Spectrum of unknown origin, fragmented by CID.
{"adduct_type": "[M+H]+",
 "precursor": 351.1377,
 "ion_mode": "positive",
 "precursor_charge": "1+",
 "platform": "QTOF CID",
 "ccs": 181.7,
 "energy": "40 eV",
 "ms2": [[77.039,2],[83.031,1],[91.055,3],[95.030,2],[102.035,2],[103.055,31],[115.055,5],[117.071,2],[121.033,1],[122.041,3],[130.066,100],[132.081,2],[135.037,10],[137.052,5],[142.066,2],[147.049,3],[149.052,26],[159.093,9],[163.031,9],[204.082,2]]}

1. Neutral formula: C18H15FN6O
2. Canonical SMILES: Fc1ccccc1-c1noc(Cn2nnnc2CCc2ccccc2)n1
